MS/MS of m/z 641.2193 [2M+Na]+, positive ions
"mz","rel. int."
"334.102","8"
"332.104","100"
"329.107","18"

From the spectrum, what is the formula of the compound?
C14H19N3O3S
Annotated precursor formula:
C28H38N6NaO6S2+
Instrument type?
Bruker timsTOF Pro 2
CE:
20 eV
Collision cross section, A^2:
264.8
